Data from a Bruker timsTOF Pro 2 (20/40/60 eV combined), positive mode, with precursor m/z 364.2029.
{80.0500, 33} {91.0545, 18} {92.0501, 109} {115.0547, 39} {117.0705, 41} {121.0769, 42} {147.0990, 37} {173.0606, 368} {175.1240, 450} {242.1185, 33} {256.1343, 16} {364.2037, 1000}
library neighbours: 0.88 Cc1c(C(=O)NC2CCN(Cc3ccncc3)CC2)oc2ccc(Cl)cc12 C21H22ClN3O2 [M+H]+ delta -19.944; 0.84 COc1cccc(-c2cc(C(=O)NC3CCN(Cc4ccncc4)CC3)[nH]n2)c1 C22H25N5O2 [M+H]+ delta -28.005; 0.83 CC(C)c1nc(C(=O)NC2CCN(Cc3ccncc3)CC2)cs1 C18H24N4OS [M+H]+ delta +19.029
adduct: [M+H]+
neutral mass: 363.1947
formula: C22H25N3O2
precursor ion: C22H26N3O2+
smiles: Cc1c(C(=O)NC2CCN(Cc3ccncc3)CC2)oc2c(C)cccc12
name: 3,7-dimethyl-N-{1-[(pyridin-4-yl)methyl]piperidin-4-yl}-1-benzofuran-2-carboxamide
